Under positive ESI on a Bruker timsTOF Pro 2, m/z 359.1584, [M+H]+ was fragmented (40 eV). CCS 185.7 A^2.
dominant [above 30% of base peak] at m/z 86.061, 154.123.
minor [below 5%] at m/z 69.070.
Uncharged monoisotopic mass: 358.1504. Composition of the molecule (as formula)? C17H21F3N2O3. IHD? 7. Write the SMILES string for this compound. C1CN(CC2CCC2)C(C(=O)Nc2cccc(OC(F)(F)F)c2)CO1.
